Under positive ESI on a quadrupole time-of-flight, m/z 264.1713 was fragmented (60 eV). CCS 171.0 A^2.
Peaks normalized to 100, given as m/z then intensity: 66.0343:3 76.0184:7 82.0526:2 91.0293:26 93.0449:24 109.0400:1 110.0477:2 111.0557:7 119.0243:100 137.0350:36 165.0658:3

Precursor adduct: [M+H]+. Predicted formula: C14H21N3O2. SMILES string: CCn1cc(NC(=O)NC2CCCCC2)ccc1=O.
